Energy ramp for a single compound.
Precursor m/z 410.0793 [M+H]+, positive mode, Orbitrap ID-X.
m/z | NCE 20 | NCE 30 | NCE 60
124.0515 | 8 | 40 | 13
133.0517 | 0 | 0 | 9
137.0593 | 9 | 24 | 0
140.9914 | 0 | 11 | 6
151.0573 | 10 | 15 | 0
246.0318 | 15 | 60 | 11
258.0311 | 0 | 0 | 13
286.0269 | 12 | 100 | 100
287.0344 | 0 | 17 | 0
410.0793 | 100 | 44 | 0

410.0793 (C22H17ClNO5+) rules the low-energy spectrum, and 286.0269 (C15H9ClNO3+) rules the high-energy one.
1. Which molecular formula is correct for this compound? C22H16ClNO5
2. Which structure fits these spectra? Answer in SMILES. COc1ccc(OCC(=O)Nc2ccc3c(=O)c4cccc(Cl)c4oc3c2)cc1
